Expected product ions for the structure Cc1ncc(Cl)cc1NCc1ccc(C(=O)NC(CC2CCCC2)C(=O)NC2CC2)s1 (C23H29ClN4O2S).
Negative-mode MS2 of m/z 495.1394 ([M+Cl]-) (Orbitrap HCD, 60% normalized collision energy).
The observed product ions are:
41.9979 410 CNO-
108.0808 161
138.0424 816
141.0214 999
221.1279 686
